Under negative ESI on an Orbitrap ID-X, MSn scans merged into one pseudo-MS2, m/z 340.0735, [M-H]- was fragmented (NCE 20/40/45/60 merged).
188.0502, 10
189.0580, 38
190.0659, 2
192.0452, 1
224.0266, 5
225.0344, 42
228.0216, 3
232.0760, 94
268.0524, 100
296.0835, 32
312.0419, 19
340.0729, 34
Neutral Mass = 341.0819
Candidate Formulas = C18H16NO4P (-2.7 ppm), C11H21FN3O2PS2 (+3.2 ppm), C19H16ClNO3 (-3.2 ppm), C14H13F2N3O5 (-4.5 ppm); 45 CHNOPSFCl formulas within 5 ppm
Formula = C19H16ClNO3
Fragments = 268.0524 C16H11ClNO-, 232.0760 C16H10NO-, 189.0580 C14H7N-
Rdbe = 12
Class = Organoheterocyclic compounds > Indoles and derivatives > Indolecarboxylic acids and derivatives
Smiles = O=C(O)c1c[nH]c2cc(Cl)c(-c3ccc(C4(O)CCC4)cc3)cc12
